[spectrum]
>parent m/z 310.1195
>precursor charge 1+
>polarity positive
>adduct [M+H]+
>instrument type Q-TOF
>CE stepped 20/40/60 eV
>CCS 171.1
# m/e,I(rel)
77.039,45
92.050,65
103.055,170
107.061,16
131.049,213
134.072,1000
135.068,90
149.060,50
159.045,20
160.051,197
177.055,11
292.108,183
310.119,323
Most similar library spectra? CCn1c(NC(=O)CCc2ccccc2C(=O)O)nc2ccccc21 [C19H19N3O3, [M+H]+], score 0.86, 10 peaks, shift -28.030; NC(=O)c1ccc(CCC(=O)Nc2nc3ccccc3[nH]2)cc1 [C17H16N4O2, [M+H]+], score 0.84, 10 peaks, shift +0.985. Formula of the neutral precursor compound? C17H15N3O3. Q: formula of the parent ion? C17H16N3O3+. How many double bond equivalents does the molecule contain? 12. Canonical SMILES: c1ccc2[nH]c(NC(=O)CCc3ccccc3C(=O)O)nc2c1.
